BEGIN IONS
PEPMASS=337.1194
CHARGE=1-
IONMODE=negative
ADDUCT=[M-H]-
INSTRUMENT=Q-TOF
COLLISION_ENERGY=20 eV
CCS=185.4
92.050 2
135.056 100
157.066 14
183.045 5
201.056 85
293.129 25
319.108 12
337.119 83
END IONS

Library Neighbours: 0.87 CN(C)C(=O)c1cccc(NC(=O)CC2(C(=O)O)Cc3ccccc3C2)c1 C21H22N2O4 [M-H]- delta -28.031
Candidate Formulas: C19H18N2O4 (+0.1 ppm), C13H19N6O3P (+3.1 ppm), C20H14N6 (-3.9 ppm), C22H17F3 (-4.6 ppm), C14H24FO6P (-8.2 ppm); 73 CHNOPSFCl formulas within 10 ppm
Formula: C19H18N2O4
Neutral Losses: CO2 (carbon dioxide) to 293.129
Smiles: NC(=O)c1ccc(NC(=O)CC2(C(=O)O)Cc3ccccc3C2)cc1
